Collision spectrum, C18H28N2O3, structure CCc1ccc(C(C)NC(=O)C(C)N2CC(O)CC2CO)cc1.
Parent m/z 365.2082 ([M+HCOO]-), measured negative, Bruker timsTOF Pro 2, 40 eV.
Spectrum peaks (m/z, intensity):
+++ (above 30% of base peak): 204.1389 / 271.1808 / 283.1817 / 301.1920 / 319.2023 | ++ (5-30%): 80.0499 / 108.0816 / 151.0881 / 170.0820 / 187.1093 / 202.1241 / 231.1511 / 233.1660 | + (below 5%): 96.0456 / 105.0699 / 112.0406
